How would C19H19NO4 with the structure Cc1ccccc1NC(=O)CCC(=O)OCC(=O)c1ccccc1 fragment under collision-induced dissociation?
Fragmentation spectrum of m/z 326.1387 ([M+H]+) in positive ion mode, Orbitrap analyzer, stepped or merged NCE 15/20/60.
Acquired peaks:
#m/z,intensidad,asignación
55.0176,10,C3H3O+
91.0539,29,C7H7+
106.0648,6,C7H8N+
108.0804,8,C7H10N+
109.0644,3,C7H9O+
119.0490,12,C8H7O+
130.0648,4,C9H8N+
134.0597,19,C8H8NO+
144.0804,3,C10H10N+
162.0911,10,C10H12NO+
190.0860,100,C11H12NO2+
219.0651,5,C12H11O4+
